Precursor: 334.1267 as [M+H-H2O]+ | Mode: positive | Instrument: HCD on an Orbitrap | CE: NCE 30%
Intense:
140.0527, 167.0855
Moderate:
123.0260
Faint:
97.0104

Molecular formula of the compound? C21H21NO2S
Which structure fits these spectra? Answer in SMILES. Cc1ccsc1C(O)CNC(=O)C(c1ccccc1)c1ccccc1
